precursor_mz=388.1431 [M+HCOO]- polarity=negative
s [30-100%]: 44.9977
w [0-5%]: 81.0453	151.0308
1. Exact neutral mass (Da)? 343.1445
2. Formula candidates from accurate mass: C17H18FN5O2 (+1.3 ppm), C11H24Cl2FN7 (-1.5 ppm), C14H22ClF4N3 (+3.1 ppm), C9H22FN7O4S (+3.2 ppm); 22 CHNOPSFCl formulas within 5 ppm
3. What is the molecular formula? C17H18FN5O2
4. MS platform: Orbitrap ID-X
5. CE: NCE 60
